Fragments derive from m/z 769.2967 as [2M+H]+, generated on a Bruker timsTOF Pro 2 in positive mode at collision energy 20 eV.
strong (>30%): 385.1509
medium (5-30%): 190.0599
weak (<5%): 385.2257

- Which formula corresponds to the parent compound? C19H20N4O5
- Name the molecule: 4-[4-(2-{5-methyl-7-oxo-4H,7H-pyrazolo[1,5-a]pyrimidin-6-yl}acetamido)phenoxy]butanoic acid
- Resolved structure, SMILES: c1cc(OCCCC(=O)O)ccc1NC(=O)Cc1c(C)[nH]c2ccnn2c1=O
